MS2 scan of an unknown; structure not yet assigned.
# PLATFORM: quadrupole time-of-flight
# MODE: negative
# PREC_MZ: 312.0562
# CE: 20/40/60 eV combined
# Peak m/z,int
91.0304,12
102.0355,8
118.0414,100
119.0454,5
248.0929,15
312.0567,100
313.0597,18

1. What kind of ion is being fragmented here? [M-H]-
2. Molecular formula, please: C14H11N5O2S
3. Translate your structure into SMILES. N#Cc1ccccc1S(=O)(=O)NCc1nnc2ccccn12
